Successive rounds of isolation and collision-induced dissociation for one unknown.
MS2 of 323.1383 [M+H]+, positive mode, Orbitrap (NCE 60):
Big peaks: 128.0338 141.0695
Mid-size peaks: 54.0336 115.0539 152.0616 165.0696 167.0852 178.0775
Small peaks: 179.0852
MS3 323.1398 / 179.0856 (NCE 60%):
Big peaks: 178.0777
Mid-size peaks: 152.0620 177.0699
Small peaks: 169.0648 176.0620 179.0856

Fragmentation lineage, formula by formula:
C19H19N2O3+, minus C5H8N2O3 gives C14H11+
1. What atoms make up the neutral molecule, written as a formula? C19H18N2O3
2. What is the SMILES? Cc1nc(C(=O)N2CC(OCc3cccc4ccccc34)C2)co1
